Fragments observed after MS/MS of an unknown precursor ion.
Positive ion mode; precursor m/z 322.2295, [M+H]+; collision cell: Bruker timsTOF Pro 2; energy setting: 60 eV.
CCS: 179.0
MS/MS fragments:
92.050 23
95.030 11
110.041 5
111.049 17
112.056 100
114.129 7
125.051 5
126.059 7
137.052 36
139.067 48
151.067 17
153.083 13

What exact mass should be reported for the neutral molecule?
321.2216
What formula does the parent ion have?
C18H29FN3O+
Annotated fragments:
139.067 C7H8FN2+, 137.052 C7H6FN2+, 112.056 C6H7FN+
What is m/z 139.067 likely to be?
C7H8FN2+
What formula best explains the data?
C18H28FN3O
What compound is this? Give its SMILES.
CC(C)Nc1ccc(F)cc1NCC(=O)N1CCCCCCC1
